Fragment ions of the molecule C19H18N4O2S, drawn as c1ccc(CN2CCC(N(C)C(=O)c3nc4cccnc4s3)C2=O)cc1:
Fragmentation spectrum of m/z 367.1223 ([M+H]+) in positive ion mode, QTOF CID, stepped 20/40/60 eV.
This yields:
- large: 91.0547 [C7H7+], 367.1228 [C19H19N4O2S+]
- medium: 135.0018 [C6H3N2S+], 203.1185 [C12H15N2O+]
- small: 120.0812 [C8H10N+], 162.9969 [C7H3N2OS+], 231.1138 [C13H15N2O2+]
CCS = 185.2
